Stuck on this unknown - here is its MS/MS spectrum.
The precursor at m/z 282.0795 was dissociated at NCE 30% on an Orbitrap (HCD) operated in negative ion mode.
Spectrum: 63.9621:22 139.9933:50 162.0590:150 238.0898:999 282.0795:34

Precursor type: [M-H]-
What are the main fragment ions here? 238.0898 C12H16NO2S-, 162.0590 C6H12NO2S-, 139.9933 C6H4O2S-
The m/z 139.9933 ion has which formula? C6H4O2S-
Neutral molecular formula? C13H17NO4S
What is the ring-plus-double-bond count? 6
Which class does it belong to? Benzene and substituted derivatives / Benzenesulfonamides
Groups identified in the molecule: carboxylic acid, sulfonamide, benzene ring
SMILES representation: O=C(O)c1ccc(S(=O)(=O)NC2CCCCC2)cc1
